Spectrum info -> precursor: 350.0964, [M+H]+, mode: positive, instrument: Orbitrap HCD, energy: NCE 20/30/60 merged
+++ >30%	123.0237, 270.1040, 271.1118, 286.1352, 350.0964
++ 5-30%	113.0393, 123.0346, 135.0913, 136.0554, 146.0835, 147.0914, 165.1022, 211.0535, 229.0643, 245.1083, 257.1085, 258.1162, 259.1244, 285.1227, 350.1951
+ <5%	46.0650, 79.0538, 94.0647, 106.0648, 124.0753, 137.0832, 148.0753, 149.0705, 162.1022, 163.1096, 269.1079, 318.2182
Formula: C16H16FN3O3S
Groups: amide; aniline nitrogen; sulfonamide; benzene ring; aryl fluoride
Smiles: c1c(C)c(NC(=O)c2cccc(F)c2)cc2c1N(C)S(=O)(=O)N2C
